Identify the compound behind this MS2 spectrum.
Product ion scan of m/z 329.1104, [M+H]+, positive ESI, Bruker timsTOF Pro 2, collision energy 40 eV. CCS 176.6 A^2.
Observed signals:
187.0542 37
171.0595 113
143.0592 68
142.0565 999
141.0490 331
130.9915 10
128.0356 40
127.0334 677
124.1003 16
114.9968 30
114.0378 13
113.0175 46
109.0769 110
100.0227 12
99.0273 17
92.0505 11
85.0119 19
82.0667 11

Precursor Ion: C13H21N4O2S2+
Fragments: 171.0595 C7H11N2OS+; 142.0565 C6H10N2S+; 141.0490 C6H9N2S+; 127.0334 C5H7N2S+; 109.0769 C6H9N2+
Formula: C13H20N4O2S2
Smiles: CCc1nc(NS(=O)(=O)c2cn(CC(C)C)cn2)sc1C
